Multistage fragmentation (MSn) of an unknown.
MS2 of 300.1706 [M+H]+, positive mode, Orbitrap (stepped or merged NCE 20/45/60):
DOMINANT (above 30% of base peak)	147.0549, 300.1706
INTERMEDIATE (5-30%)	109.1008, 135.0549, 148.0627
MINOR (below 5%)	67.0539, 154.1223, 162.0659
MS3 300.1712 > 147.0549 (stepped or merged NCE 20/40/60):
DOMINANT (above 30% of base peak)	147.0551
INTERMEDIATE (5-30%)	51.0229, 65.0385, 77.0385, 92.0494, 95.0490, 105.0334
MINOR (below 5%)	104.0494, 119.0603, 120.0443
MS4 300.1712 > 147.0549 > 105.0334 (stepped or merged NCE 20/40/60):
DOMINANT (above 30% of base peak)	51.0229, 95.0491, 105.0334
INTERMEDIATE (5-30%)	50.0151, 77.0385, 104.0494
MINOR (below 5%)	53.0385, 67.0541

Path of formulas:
C17H22N3O2+ -(C9H15NO)-> C8H7N2O+ -(CH2N2)-> C7H5O+
FORMULA	C17H21N3O2
SMILES	CC1(C(=O)NCc2ccc3oc(N)nc3c2)CC2CCC1C2
